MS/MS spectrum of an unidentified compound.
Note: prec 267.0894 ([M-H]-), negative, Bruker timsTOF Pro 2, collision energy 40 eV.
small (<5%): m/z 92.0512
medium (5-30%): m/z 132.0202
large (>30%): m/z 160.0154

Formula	C14H12N4O2
Smiles	c1nc2onc(C)c2cc1NC(=O)Cc1cccnc1
